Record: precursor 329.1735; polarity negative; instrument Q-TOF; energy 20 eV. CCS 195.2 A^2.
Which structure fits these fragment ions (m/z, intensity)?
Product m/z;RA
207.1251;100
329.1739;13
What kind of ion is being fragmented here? [M-H]-
Determine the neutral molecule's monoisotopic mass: 330.1804
Which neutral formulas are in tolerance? C16H22N6O2 (+1.1 ppm), C12H27FN2O7 (+1.7 ppm), C18H31ClOS (+7.2 ppm), C14H21F3N6 (+8.5 ppm), C11H20F2N10 (-9.9 ppm); 36 CHNOPSFCl formulas within 10 ppm
What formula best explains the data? C16H22N6O2
Name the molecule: 1-{3-[2-(dimethylamino)-6-hydroxypyrimidin-4-yl]pyrrolidin-1-yl}-2-(1-methyl-1H-pyrazol-5-yl)ethan-1-one
Report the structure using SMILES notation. CN(C)c1nc(O)cc(C2CCN(C(=O)Cc3ccnn3C)C2)n1
